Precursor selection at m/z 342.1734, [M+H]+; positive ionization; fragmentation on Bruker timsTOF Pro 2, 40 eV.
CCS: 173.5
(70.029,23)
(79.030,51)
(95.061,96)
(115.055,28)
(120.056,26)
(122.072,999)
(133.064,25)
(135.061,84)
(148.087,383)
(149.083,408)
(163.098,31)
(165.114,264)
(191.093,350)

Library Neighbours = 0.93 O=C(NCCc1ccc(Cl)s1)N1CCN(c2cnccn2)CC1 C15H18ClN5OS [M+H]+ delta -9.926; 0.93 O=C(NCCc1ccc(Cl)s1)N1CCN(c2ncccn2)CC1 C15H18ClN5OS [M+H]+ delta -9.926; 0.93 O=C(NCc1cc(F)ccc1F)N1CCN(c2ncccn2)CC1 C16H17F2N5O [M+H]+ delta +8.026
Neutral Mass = 341.1652
Candidate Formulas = C10H27N7O2S2 (-1.9 ppm), C18H20FN5O (+2.7 ppm), C18H28FNS2 (+4.1 ppm), C17H28ClN3S (-9.2 ppm); 37 CHNOPSFCl formulas within 10 ppm
Formula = C18H20FN5O
Fragments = 191.093 C9H11N4O+; 165.114 C8H13N4+; 148.087 C8H10N3+; 122.072 C6H8N3+; 95.061 C5H7N2+
Groups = urea; benzene ring; piperazine; aryl fluoride
Smiles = O=C(NC1CC1c1ccc(F)cc1)N1CCN(c2cnccn2)CC1
